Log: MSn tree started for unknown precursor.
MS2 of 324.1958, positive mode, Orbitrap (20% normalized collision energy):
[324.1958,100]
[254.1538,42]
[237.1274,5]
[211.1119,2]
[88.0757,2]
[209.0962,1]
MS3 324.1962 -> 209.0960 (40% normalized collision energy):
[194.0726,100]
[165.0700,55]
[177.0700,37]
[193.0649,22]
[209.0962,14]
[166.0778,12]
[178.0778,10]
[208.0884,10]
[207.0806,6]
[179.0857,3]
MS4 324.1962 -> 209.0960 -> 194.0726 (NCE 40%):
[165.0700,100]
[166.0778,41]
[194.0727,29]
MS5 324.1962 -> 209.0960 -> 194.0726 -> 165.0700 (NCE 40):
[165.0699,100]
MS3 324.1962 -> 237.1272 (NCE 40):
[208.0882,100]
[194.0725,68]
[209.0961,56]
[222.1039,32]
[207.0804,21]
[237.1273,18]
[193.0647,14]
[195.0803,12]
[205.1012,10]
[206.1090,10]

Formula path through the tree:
C21H26NO2+ -(C6H13NO)-> C15H13O+ -(CH3)-> C14H10O+ -(CHO)-> C13H9+
C21H26NO2+ -(C4H9NO)-> C17H17O+
- Identify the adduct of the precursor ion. [M+H]+
- Which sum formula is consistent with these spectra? C21H25NO2
- Suggested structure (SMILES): CCCC(=O)N1CCc2c(-c3ccc(OC)cc3)cccc2C1C
- Known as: 1-[5-(4-METHOXYPHENYL)-1-METHYL-1,2,3,4-TETRAHYDROISOQUINOLIN-2-YL]BUTAN-1-ONE
